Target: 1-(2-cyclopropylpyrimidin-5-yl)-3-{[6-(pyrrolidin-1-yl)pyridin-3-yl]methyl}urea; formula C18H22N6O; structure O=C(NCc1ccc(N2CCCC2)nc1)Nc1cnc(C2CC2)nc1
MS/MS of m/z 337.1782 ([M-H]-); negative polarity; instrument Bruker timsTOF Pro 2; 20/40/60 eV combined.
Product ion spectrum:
peak_mz <- c(107.0621, 133.0649, 134.0728, 337.1802)
I <- c(12, 3, 100, 11)
ion <- c("C6H7N2-", NA, "C7H8N3-", "C18H21N6O-")
